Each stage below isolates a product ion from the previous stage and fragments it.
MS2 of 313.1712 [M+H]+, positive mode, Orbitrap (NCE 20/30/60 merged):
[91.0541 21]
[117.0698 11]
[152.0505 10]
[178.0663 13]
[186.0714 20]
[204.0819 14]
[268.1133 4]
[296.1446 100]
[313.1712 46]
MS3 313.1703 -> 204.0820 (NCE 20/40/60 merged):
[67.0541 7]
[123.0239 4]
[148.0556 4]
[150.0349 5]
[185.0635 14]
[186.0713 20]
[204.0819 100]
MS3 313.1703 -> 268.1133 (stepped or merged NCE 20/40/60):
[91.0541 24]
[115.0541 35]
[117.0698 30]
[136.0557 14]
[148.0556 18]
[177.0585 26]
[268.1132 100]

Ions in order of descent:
C19H22FN2O+ -(C7H11N)-> C12H11FNO+
C19H22FN2O+ -(C2H7N)-> C17H15FNO+
Formula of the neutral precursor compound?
C19H21FN2O
Structure, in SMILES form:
NC(=O)c1c(F)cccc1N1CCC(Cc2ccccc2)CC1
